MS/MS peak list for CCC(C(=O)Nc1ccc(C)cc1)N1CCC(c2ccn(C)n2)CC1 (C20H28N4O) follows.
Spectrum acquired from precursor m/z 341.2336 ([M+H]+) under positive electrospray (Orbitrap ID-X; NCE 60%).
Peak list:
Mass      Intensity label
135.0914  100       C8H11N2+
206.1652  35        C12H20N3+
98.0960   14        C6H12N+
124.0753  13        C7H10NO+
149.1071  7         C9H13N2+
94.0648   6         C6H8N+
95.0600   6         C5H7N2+
70.0648   5         C4H8N+
